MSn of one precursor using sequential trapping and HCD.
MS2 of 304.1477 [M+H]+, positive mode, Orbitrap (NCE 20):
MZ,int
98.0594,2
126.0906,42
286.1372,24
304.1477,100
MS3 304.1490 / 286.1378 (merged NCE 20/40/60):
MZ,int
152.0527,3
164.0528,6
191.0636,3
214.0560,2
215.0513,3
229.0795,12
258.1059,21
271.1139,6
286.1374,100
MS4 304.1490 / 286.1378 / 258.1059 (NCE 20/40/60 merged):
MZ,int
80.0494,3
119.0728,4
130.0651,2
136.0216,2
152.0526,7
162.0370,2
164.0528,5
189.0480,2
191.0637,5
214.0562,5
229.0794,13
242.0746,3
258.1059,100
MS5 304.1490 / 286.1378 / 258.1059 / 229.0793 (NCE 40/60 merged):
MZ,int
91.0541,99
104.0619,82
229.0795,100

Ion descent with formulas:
C16H22N3OS+, minus H2O gives C16H20N3S+, minus C2H4 gives C14H16N3S+, minus CH3N gives C13H13N2S+
FORMULA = C16H21N3OS
SMILES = CCc1cccc2sc(NCCCN3CCCC3=O)nc12
